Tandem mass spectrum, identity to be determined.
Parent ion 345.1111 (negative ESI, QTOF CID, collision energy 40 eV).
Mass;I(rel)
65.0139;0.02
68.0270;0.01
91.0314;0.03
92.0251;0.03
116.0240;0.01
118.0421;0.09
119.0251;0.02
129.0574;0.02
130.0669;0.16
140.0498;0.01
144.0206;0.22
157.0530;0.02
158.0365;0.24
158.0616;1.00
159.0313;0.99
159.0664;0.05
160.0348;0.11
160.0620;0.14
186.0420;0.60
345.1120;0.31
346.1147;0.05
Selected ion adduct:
[M-H]-
Molecular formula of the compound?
C18H14N6O2
Elucidated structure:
Cc1nc(-c2ccco2)ccc1C(=O)Nc1ccc(-n2cncn2)nc1
What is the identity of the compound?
6-(furan-2-yl)-2-methyl-N-[6-(1H-1,2,4-triazol-1-yl)pyridin-3-yl]pyridine-3-carboxamide
